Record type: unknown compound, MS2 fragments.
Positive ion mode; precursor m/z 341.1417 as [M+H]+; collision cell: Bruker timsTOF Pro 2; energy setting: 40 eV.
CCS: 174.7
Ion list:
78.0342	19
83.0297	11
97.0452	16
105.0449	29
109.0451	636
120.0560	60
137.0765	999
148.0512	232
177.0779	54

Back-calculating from [M+H]+, 341.1417 - 1.0073 yields a neutral mass of 340.1344 Da.
Elemental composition C18H17FN4O2 (+2.6 ppm, RDBE 12), picked from 61 formulas within 10 ppm.
Reading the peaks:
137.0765 C9H10F+, loss of C9H8N4O2
120.0560 C6H6N3+, loss of C12H12FNO2
109.0451 C7H6F+, loss of C11H12N4O2; fluorobenzyl
Structural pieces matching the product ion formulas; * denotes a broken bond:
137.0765 *C(C)(C)c1cccc(F)c1
Note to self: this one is CC(C)(C(=O)NCc1nc(-c2ccccn2)no1)c1cccc(F)c1, C18H17FN4O2.
